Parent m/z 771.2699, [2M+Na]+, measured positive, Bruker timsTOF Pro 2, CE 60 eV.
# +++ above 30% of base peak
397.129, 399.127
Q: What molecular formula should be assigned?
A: C20H23ClN2O3
Q: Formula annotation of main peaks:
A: 397.129 C20H23ClN2NaO3+
